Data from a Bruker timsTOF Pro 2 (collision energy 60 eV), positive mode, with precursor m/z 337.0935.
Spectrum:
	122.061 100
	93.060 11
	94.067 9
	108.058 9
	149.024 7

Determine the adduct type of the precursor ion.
[M+H]+
Neutral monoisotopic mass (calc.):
336.0877
Formula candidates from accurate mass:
C11H18Cl2N6O2 (-1.8 ppm), C13H21Cl2F3O2 (-2.5 ppm), C14H19ClF2N2OS (-3.7 ppm), C16H17ClN2O4 (-4.3 ppm), C14H18F2O5S (+5.7 ppm); 95 CHNOPSFCl formulas within 10 ppm
Based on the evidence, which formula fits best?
C16H17ClN2O4
Major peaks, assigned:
149.024 C8H5O3+; 122.061 C7H8NO+
Top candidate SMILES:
c1c(C(NC(=O)c2ccc(C)n2C)C(=O)O)ccc(OC)c1Cl
